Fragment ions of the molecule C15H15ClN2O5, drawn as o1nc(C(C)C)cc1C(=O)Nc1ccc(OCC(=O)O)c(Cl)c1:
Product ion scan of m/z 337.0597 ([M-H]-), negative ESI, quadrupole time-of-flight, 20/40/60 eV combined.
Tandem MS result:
132.0088	6	C7H2NO2-
140.9984	4
164.9982	8
167.9861	100	C7H3ClNO2-
235.9986	16
278.0460	31	C13H11ClN2O3-
279.0542	55	C13H12ClN2O3-
337.0586	4	C15H14ClN2O5-
Collision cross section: 194.7
